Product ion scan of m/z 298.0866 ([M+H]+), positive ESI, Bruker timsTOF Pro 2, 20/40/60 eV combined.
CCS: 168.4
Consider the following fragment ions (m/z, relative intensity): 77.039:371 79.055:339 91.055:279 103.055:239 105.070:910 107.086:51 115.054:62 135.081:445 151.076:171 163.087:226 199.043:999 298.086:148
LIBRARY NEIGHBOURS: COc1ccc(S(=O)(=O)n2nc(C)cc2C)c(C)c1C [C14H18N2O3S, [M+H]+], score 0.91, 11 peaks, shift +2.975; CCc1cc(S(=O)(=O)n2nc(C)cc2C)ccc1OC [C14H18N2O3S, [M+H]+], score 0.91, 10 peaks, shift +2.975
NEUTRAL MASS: 297.0783
FORMULA: C12H15N3O4S
PRECURSOR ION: C12H16N3O4S+
FRAGMENTS: 199.043 C9H11O3S+; 135.081 C9H11O+; 105.070 C8H9+
DIAGNOSTIC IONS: 77.039 = phenyl
SMILES: COc1c(C)cc(S(=O)(=O)Nc2nnc(C)o2)cc1C
NAME: 4-methoxy-3,5-dimethyl-N-(5-methyl-1,3,4-oxadiazol-2-yl)benzene-1-sulfonamide
